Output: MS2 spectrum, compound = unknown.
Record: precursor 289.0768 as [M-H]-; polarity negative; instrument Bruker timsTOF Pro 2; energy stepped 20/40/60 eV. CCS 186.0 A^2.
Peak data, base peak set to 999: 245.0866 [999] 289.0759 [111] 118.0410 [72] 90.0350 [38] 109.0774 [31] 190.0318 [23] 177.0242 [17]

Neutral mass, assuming [M-H]-: 289.0768 + 1.0073 = 290.0841 Da.
Elemental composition C13H14N4O2S (+1.1 ppm, RDBE 9), picked from 49 formulas within 10 ppm.
Sub-formulas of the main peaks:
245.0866 C12H13N4S-, loss of carbon dioxide (CO2)
90.0350 C6H4N-, loss of C7H9N3O2S
Which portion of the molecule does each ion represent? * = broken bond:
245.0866 *C1CCCN(c2nnc(-c3ccccn3)s2)C1
These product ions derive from O=C(O)C1CCCN(c2nnc(-c3ccccn3)s2)C1, molecular formula C13H14N4O2S.
